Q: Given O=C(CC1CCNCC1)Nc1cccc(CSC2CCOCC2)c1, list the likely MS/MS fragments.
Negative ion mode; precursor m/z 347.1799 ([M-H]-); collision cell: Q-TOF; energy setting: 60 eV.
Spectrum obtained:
strong (>30%): 105.0582 [C7H7N-] 117.0379 [C5H9OS-] 132.0449 [C8H6NO-] 230.1431 [C14H18N2O-]
medium (5-30%): 106.0662 [C7H8N-]
weak (<5%): 137.0288 [C7H7NS-] 163.0112 [C8H5NOS-] 164.0176 [C8H6NOS-] 261.1035
